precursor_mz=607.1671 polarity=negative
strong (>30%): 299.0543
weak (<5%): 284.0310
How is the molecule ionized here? [M-H]-. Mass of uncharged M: 608.1741. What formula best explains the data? C28H32O15. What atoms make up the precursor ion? C28H31O15-. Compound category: Flavonoids / Flavonoid glycosides. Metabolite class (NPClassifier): Shikimates and Phenylpropanoids > Flavonoids. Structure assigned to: 7-O-[alpha-L-rhamnosyl-(1->2)-beta-D-glucosyl]chrysoeriol. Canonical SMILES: COc1cc(-c2cc(=O)c3c(O)cc(OC4OC(CO)C(O)C(O)C4OC4OC(C)C(O)C(O)C4O)cc3o2)ccc1O. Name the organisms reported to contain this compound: Morinda morindoides. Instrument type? Orbitrap ID-X. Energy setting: NCE 30%.
